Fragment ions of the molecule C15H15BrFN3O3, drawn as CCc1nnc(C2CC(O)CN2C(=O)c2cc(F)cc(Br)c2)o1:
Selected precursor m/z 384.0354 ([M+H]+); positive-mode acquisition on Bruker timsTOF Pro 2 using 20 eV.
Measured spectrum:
strong (>30%): 384.0357 [C15H16BrFN3O3+] 200.9351 [C7H3BrFO+] 285.9879 [C11H10BrFNO2+]
medium (5-30%): 298.9839
weak (<5%): 267.9785 [C11H8BrFNO+]
Ion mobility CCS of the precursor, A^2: 180.2
